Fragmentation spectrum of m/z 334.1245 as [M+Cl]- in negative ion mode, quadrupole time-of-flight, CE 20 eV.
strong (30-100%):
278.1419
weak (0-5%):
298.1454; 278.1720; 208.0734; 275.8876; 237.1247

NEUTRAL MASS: 299.1546
PRECURSOR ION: C16H18ClFN5-
FRAGMENTS: 298.1454 C16H17FN5-; 278.1419 C16H16N5-
FORMULA: C16H18FN5
RDBE: 10
NAME: 3-fluoro-4-{[2-(5-methyl-1H-1,2,4-triazol-3-yl)piperidin-1-yl]methyl}benzonitrile
SMILES: Cc1nc(C2CCCCN2Cc2ccc(C#N)cc2F)n[nH]1
